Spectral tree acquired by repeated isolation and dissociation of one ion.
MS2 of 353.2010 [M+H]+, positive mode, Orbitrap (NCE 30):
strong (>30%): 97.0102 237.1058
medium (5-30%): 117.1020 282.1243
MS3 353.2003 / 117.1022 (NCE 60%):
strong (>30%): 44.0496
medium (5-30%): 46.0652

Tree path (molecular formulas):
C17H29N4O2S+, minus C12H16N2OS gives C5H13N2O+
- Formula: C17H28N4O2S
- SMILES: N(CC1CCN(Cc2cccs2)CC1)C(=O)NC(C)C(=O)N(C)C
